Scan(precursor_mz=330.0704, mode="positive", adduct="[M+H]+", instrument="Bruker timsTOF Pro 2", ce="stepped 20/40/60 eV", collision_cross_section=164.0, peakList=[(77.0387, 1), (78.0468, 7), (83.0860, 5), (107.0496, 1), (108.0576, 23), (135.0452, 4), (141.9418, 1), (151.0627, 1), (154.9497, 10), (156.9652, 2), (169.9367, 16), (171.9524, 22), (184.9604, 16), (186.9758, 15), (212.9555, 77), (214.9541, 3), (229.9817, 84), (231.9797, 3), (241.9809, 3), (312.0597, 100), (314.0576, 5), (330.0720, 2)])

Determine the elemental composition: C14H20BrNO3. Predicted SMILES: COc1ccc(Br)c(C(=O)NC(C)(C)C(C)(C)O)c1.
